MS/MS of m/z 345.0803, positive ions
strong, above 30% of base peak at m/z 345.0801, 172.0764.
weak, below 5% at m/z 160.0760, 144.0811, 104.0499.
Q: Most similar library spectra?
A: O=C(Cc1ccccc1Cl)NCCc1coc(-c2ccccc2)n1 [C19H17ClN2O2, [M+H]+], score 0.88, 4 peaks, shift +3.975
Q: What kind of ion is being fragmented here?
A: [M+H]+
Q: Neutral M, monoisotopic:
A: 344.0728
Q: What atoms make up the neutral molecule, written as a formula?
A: C18H14ClFN2O2
Q: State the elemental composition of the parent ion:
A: C18H15ClFN2O2+
Q: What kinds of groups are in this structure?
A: amide; benzene ring; aryl fluoride; aryl chloride
Q: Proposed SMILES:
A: O=C(NCCc1coc(-c2ccccc2)n1)c1cccc(Cl)c1F
Q: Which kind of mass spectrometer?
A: Bruker timsTOF Pro 2
Q: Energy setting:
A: 20 eV
Q: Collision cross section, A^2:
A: 177.1
